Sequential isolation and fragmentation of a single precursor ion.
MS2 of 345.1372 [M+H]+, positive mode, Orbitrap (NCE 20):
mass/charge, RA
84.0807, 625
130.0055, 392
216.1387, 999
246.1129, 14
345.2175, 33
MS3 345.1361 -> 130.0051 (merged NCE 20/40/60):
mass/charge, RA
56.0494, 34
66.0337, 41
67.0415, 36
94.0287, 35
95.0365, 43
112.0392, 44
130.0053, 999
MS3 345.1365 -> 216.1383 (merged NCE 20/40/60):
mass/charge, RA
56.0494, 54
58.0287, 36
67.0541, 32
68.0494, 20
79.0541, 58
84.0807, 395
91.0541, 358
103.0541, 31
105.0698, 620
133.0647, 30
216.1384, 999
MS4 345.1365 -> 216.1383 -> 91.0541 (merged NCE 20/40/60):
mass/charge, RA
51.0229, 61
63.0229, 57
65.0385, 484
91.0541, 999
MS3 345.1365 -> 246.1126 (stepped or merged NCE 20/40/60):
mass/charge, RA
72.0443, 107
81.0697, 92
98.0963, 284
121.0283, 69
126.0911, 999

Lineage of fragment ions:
C19H22ClN2O2+ -(C14H17NO)-> C5H5ClNO+
C19H22ClN2O2+ -(C5H4ClNO)-> C14H18NO+ -(C7H11NO)-> C7H7+
What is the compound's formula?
C19H21ClN2O2
Structure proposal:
C(Cc1ccccc1)C(=O)N1CCC(Oc2ccncc2Cl)CC1
